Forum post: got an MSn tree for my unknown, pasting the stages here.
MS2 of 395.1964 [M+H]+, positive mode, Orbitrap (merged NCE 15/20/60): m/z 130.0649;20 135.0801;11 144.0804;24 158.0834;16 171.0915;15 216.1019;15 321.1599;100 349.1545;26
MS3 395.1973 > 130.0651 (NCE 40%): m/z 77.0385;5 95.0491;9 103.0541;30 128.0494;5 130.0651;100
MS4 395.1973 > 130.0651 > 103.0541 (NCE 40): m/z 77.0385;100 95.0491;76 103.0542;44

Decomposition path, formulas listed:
C23H27N2O4+ -(C14H19NO4)-> C9H8N+ -(CHN)-> C8H7+
1. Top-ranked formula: C23H26N2O4
2. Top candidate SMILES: CCOC(=O)C(Cc1c[nH]c2ccccc12)NC(=O)COc1ccc(CC)cc1
